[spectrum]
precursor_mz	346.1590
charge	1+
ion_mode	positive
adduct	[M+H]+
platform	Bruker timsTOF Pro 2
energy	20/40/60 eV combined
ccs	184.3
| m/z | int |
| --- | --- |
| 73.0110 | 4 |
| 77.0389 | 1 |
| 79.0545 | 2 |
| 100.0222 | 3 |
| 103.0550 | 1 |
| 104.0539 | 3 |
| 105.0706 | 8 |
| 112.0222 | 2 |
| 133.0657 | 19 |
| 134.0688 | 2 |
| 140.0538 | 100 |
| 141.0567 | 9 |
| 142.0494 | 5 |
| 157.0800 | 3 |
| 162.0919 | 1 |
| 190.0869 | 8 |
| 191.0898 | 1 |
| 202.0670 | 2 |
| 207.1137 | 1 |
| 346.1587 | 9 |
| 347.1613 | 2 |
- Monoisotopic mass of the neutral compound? 345.1511
- Which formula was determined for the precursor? C18H24N3O2S+
- Fragment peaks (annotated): 140.0538 C7H10NS+; 133.0657 C9H9O+; 105.0706 C8H9+
- Deduce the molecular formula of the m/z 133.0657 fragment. C9H9O+
- Fragment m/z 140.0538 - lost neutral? C11H14N2O2
- Molecular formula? C18H23N3O2S
- Double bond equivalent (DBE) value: 9
- Present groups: amide, benzene ring, thiazole
- Structure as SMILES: Cc1cc(C)cc(C(=O)NCC(=O)NC(C)(C)c2nc(C)cs2)c1
